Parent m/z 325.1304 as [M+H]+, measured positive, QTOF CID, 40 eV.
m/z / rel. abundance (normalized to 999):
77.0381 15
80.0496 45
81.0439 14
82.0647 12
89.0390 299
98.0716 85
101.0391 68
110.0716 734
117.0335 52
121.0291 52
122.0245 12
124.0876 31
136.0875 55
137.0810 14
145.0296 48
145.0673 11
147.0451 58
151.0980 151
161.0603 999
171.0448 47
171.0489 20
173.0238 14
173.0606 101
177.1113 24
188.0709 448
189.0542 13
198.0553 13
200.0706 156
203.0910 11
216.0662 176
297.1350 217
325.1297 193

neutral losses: CO (carbon monoxide) to 297.1350
formula: C17H16N4O3
smiles: CCc1nnc2n1CCN(C(=O)c1cc(=O)c3ccccc3o1)C2
